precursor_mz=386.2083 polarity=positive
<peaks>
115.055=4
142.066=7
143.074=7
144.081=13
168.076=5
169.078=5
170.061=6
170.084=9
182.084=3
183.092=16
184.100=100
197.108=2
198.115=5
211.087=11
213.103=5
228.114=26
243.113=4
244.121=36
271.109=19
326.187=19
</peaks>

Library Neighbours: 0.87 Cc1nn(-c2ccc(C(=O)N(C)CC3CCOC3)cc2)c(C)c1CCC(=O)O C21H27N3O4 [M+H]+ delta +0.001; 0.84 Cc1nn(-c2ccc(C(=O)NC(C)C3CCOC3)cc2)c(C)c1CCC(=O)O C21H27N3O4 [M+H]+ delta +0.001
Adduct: [M+H]+
Neutral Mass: 385.2002
Candidate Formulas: C19H32NO5P (-2.0 ppm), C21H27N3O4 (+2.3 ppm), C16H27F4N3O3 (+5.6 ppm), C16H36ClN3OS2 (+5.7 ppm), C14H32N3O7P (+8.4 ppm); 62 CHNOPSFCl formulas within 10 ppm
Formula: C21H27N3O4
Smiles: Cc1nn(-c2ccc(C(=O)NC(C)C3CCCO3)cc2)c(C)c1CCC(=O)O
Instrument: Bruker timsTOF Pro 2
Collision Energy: 60 eV
Ccs: 208.7
